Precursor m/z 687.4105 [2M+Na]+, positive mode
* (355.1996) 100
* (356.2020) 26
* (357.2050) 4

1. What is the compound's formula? C19H28N2O3
2. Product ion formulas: 355.1996 C19H28N2NaO3+
3. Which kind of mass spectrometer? Bruker timsTOF Pro 2
4. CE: 20/40/60 eV combined
5. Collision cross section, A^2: 278.1
